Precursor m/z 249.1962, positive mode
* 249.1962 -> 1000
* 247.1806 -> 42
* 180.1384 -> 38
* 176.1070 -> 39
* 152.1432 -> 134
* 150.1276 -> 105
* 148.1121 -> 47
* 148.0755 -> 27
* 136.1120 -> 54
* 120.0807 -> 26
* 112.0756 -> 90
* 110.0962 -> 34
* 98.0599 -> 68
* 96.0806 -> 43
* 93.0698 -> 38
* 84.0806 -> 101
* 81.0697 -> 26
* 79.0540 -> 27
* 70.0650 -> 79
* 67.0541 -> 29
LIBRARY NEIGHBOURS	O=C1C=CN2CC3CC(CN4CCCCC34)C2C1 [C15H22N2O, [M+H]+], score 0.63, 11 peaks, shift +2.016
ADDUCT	[M+H]+
FORMULA	C15H24N2O
NP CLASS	Alkaloids > Lysine alkaloids > Quinolizidine alkaloids
NAME	Sophoridine
SMILES	O=C1CCCC2C3CCCN4CCCC(CN12)C34
MAIN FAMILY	Fabaceae
INSTRUMENT	Orbitrap ID-X
COLLISION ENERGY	NCE 60%
